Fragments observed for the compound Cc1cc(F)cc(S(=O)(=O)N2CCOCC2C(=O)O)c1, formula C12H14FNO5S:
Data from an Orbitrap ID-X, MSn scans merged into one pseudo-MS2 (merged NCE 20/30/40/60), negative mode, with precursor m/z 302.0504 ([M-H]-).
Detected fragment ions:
[
peak 41.003 I=16 (C2HO-)
peak 89.040 I=23 (C7H5-)
peak 105.035 I=19
peak 109.046 I=64 (C7H6F-)
peak 125.041 I=100
peak 173.007 I=30 (C7H6FO2S-)
peak 189.003 I=17
peak 214.034 I=13 (C9H9FNO2S-)
]
